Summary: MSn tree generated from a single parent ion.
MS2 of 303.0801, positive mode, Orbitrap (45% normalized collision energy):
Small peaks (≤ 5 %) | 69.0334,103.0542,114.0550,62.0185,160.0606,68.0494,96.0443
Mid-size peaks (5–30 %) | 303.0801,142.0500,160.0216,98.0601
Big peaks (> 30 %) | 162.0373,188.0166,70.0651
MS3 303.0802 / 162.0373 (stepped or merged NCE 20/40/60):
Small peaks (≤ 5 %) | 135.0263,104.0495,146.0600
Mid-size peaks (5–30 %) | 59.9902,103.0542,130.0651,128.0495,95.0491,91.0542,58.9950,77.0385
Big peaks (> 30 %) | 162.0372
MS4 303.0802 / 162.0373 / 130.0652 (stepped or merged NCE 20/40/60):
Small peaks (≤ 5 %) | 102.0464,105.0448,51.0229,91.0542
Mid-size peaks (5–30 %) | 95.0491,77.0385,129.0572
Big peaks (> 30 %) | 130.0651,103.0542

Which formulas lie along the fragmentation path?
C15H15N2O3S+, minus C6H7NO3 gives C9H8NS+, minus S gives C9H8N+
Adduct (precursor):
[M+H]+
Which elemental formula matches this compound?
C15H14N2O3S
Enter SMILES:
O=C(O)C1CCN(C(=O)c2cc(-c3ccccc3)ns2)C1
